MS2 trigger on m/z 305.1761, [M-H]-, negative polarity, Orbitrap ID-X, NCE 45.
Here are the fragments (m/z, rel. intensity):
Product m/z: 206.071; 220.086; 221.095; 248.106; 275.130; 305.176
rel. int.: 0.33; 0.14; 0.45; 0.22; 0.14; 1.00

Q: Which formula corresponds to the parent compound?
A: C19H22N4
Q: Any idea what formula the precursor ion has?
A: C19H21N4-
Q: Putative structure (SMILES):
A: c1(CCC)cc(NC(C)CC)n2c(nc3ccccc32)c1C#N
